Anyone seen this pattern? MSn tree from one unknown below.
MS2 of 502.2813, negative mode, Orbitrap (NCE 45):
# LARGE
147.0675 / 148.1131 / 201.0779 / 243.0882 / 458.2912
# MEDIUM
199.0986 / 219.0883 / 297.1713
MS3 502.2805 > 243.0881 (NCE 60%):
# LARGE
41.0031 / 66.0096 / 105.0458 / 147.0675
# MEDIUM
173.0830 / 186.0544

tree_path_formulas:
C29H36N5O3- -(C17H25NO)-> C12H11N4O2-
{"adduct": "[M-H]-", "formula": "C29H37N5O3", "smiles": "CCc1cc(CCC2(C3CCCC3)CC(O)=C(Cc3nc4nc(C)cc(C)n4n3)C(=O)O2)cc(CC)n1", "name": "Filibuvir"}
